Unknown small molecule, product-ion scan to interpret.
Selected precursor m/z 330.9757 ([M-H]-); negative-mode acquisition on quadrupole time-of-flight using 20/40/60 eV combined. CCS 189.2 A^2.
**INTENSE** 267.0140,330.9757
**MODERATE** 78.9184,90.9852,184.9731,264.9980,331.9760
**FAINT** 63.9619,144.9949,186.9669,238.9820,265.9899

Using [M-H]-, the arithmetic 330.9757 + 1.0073 gives 331.9830 Da for M.
Elemental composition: C11H13BrN2O3S, -0.1 ppm, RDBE 6.
Key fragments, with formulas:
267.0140 C11H12BrN2O-, loss of sulfur dioxide (O2S)
264.9980 C11H10BrN2O-, loss of H2O2S
184.9731 C6H6BrN2-, loss of C5H6O3S
90.9852 C2H3O2S-, loss of C9H9BrN2O
78.9184 Br-, loss of C11H12N2O3S; bromide
Q: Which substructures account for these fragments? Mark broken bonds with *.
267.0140 *CCC(C*)C(=O)Nc1cc(C)c(Br)cn1
264.9980 *CCC(C*)C(=O)Nc1cc(C)c(Br)cn1
184.9731 *Nc1cc(C)c(Br)cn1
Which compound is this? N-(5-bromo-4-methylpyridin-2-yl)-1,1-dioxo-1lambda6-thiolane-3-carboxamide, C11H13BrN2O3S, SMILES Cc1cc(NC(=O)C2CCS(=O)(=O)C2)ncc1Br.
